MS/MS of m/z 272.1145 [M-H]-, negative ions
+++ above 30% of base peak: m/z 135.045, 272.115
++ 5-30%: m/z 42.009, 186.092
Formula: C13H15N5O2
Fragments: 186.092 C12H12NO-
Groups: amide, benzene ring, morpholine
Smiles: Cc1ccc(C(=O)N2CCOC(c3nn[nH]n3)C2)cc1
Instrument: Orbitrap ID-X
Collision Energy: NCE 20
